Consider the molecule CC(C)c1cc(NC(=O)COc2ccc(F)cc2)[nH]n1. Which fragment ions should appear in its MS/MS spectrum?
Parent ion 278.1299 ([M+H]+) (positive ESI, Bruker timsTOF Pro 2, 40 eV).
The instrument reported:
<5%: 69.045 [C3H5N2+]; 77.039 [C6H5+]; 84.056 [C3H6N3+]; 166.098
5-30%: 95.030 [C6H4F+]; 96.056; 97.046 [C6H6F+]; 122.072 [C6H8N3+]; 123.080; 124.052; 125.041 [C7H6FO+]; 138.104
>30%: 110.072; 125.096
